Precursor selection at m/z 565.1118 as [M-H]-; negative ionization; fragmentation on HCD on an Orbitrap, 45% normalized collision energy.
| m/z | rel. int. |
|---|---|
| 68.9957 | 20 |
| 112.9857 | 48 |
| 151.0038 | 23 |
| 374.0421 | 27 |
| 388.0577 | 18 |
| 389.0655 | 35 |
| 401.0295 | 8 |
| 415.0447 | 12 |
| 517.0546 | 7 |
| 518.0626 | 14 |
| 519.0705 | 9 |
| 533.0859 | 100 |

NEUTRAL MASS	566.1213
CANDIDATE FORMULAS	C21H27ClF4O11 (+2.3 ppm), C32H22O10 (-3.9 ppm), C30H12F2N10O (+4.8 ppm); 419 CHNOPSFCl formulas within 5 ppm
FORMULA	C32H22O10
NEUTRAL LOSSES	CH4O (methanol) to 533.0859
DIAGNOSTIC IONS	151.0038 = flavonoid A-ring RDA ion (1,3A-)
CLASS	Flavonoids / Biflavonoids and polyflavonoids
NP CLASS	Shikimates and Phenylpropanoids / Flavonoids
SMILES	COc1cc(O)c2c(=O)cc(-c3ccc(OC)c(-c4c(O)cc(O)c5c(=O)cc(-c6ccc(O)cc6)oc45)c3)oc2c1
NAME	Ginkgetin
REPORTED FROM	Ginkgo biloba, Taxus cuspidata, Taxus wallichiana, Taxus baccata and others
